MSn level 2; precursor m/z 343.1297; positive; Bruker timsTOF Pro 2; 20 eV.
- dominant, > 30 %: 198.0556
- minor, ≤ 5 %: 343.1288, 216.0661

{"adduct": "[M+H]+", "neutral_mass": "342.1216", "precursor_ion": "C18H19N2O5+", "fragments": "198.0556 C12H8NO2+", "formula": "C18H18N2O5", "rdbe": "11", "groups": "carboxylic acid; amide; benzene ring; pyridine; morpholine", "smiles": "O=C(O)CC1COCCN1C(=O)c1ccc(Oc2cccnc2)cc1"}
